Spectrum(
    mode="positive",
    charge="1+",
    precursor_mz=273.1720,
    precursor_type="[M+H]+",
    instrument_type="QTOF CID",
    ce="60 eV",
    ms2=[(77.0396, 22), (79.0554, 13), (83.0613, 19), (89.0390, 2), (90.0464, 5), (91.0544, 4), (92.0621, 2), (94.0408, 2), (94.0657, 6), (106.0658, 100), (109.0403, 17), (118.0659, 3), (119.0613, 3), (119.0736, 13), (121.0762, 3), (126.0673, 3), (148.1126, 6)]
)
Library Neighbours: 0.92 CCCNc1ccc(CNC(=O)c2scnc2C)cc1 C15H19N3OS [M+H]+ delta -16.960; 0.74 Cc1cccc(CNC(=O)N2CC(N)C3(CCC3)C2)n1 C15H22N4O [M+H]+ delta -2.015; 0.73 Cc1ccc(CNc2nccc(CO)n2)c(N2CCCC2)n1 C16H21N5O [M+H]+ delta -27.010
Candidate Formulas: C7H22ClFN8 (+2.7 ppm), C14H25ClN2O (-3.0 ppm), C15H20N4O (+3.7 ppm), C14H24O5 (+8.6 ppm), C12H24N4OS (-8.7 ppm); 11 CHNOPSFCl formulas within 10 ppm
Formula: C15H20N4O
Fragments: 106.0658 C7H8N+; 83.0613 C4H7N2+; 77.0396 C6H5+
Diagnostic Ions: 91.0544 = benzyl/tropylium; 77.0396 = phenyl
Rdbe: 8
Smiles: O=C(NCc1ccc(NCCC)cc1)c1ccnn1C
